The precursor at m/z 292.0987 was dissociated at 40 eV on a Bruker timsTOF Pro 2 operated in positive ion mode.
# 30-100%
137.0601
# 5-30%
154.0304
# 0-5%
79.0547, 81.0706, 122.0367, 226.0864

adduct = [M+H]+
neutral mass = 291.0907
candidate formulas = C8H20ClFN3O3P (-0.2 ppm), C9H18N5O2PS (-1.6 ppm), C15H14FNO4 (+2.5 ppm), C8H19F2N3O2S2 (+9.4 ppm); 35 CHNOPSFCl formulas within 10 ppm
formula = C15H14FNO4
fragments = 154.0304 C7H5FNO2+; 137.0601 C8H9O2+; 79.0547 C6H7+
smiles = CCc1cc(C)c(C(=O)Nc2cc(C(=O)O)ccc2F)o1
